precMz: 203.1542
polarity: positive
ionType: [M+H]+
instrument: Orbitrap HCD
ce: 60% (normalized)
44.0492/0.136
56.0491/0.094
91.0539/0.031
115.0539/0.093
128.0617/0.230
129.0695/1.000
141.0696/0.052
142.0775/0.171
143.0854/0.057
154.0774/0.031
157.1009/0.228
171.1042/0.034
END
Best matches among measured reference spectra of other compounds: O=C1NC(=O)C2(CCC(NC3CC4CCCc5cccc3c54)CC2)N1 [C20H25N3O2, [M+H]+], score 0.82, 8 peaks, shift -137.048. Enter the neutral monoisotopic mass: 202.1470. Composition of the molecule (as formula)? C13H18N2. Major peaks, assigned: 157.1009 C12H13+; 142.0775 C11H10+; 129.0695 C10H9+; 128.0617 C10H8+; 44.0492 C2H6N+. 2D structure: NC1c2ccccc2CC12CCNCC2.
